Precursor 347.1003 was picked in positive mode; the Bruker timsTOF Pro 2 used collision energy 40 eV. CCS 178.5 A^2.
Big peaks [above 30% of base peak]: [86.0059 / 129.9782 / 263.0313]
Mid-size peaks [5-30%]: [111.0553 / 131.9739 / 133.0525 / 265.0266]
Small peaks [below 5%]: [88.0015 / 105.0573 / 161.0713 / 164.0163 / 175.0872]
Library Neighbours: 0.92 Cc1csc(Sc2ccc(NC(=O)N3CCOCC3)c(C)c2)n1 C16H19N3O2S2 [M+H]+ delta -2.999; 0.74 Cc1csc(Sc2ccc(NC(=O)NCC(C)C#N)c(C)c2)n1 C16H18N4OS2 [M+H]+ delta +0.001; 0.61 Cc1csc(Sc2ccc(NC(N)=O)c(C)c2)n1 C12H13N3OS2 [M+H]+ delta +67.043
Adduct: [M+H]+
Candidate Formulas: C16H10N8O2 (+1.0 ppm), C16H18N4OS2 (+2.4 ppm), C24H11FN2 (+6.9 ppm), C16H15FN4O2S (+8.8 ppm), C9H16F6N2O5 (-9.6 ppm); 100 CHNOPSFCl formulas within 10 ppm
Formula: C16H18N4OS2
Fragments: 263.0313 C12H11N2OS2+; 129.9782 C4H4NS2+; 86.0059 C3H4NS+
Groups: nitrile, urea, benzene ring, thiazole
Smiles: Cc1csc(Sc2ccc(NC(=O)N(C)CCC#N)c(C)c2)n1
